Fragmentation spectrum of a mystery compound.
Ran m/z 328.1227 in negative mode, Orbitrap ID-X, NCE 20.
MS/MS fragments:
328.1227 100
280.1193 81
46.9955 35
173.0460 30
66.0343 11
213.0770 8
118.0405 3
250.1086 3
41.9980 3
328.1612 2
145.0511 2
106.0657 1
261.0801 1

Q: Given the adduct [M-H]-, what is the neutral mass? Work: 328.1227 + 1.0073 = 329.1300 Da.
Within 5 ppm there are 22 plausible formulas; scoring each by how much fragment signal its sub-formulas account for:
C13H25F2NO2S2 +1.5 ppm, 96%
C12H24FNO6S -2.6 ppm, 96%
C16H19N5OS -3.2 ppm, 100%
C16H24FNOS2 +5.0 ppm, 96%
The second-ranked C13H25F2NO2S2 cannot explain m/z 118.0405, whereas C16H19N5OS assigns it as C6H4N3-.
Assigned: C16H19N5OS; ppm error -3.2; rings + double bonds 10.
MS2 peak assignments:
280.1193 C15H14N5O-, loss of methanethiol (CH4S)
213.0770 C11H9N4O-, loss of C5H9NS
173.0460 C8H5N4O-, loss of C8H13NS
66.0343 C4H4N-, loss of C12H14N4OS
46.9955 CH3S-, loss of C15H15N5O
With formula C16H19N5OS, the structure that explains the spectrum is CSCCC(C(=O)NCc1nnc2ccccn12)n1cccc1.
